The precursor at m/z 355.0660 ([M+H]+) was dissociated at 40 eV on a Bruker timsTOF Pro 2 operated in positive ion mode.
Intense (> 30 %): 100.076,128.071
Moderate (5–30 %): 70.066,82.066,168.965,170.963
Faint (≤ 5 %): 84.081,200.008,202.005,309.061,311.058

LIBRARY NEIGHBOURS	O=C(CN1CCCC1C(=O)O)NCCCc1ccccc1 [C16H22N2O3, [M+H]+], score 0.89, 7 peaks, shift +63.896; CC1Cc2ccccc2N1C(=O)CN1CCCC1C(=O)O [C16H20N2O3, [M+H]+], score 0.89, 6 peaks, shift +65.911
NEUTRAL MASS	354.0579
FORMULA	C15H19BrN2O3
FRAGMENTS	168.965 C7H6Br+, 128.071 C6H10NO2+, 100.076 C5H10NO+, 82.066 C5H8N+, 70.066 C4H8N+
DIAGNOSTIC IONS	70.066 = pyrrolinium (proline/pyrrolidine immonium)
GROUPS	carboxylic acid; amide; tertiary amine; benzene ring; pyrrolidine; aryl bromide
NAME	(2R)-1-({[(2-bromophenyl)methyl](methyl)carbamoyl}methyl)pyrrolidine-2-carboxylic acid
SMILES	CN(Cc1ccccc1Br)C(=O)CN1CCCC1C(=O)O
